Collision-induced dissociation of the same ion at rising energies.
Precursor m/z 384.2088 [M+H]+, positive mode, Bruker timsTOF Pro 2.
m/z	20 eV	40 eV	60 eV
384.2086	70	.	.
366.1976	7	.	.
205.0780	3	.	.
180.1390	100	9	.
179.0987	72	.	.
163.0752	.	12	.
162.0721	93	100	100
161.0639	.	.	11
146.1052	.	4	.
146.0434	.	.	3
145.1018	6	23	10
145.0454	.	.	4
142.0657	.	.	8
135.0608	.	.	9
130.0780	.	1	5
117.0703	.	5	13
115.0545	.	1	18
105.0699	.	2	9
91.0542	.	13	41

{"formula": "C22H26FN3O2", "smiles": "CC(CO)(CNC(=O)NCCc1c[nH]c2ccc(F)cc12)Cc1ccccc1"}
